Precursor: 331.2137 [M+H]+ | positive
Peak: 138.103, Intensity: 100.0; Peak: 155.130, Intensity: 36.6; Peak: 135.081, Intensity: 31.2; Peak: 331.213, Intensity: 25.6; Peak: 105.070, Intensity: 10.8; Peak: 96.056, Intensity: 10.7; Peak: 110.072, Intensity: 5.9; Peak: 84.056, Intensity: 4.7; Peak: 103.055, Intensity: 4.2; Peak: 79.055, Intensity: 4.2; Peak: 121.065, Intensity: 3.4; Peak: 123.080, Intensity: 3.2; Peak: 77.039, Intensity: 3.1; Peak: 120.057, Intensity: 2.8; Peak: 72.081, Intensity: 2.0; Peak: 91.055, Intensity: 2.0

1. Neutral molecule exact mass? 330.2056
2. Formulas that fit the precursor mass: C11H26N10S (+0.5 ppm), C18H26N4O2 (+2.6 ppm), C11H23FN10O (+7.2 ppm), C15H30N4O2S (-7.6 ppm), C16H25F3N4 (+10.0 ppm); 20 CHNOPSFCl formulas within 10 ppm
3. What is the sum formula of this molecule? C18H26N4O2
4. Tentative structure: COc1cccc(C(C)CC(=O)NC(c2nnc(C)[nH]2)C(C)C)c1
5. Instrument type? Bruker timsTOF Pro 2
6. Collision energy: stepped 20/40/60 eV
7. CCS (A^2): 175.8
